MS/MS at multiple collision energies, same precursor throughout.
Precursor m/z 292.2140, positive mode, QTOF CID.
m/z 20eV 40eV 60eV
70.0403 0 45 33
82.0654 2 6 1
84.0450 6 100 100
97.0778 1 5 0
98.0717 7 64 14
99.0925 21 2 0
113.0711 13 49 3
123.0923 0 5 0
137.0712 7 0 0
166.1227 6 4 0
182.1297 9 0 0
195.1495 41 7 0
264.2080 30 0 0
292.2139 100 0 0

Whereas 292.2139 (C15H26N5O+) is the most intense fragment under gentle conditions, 84.0450 (C4H6NO+) prevails under harsh ones.
adduct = [M+H]+
formula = C15H25N5O
smiles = CCn1nncc1CNC1CC(=O)N(C2CCCCC2)C1
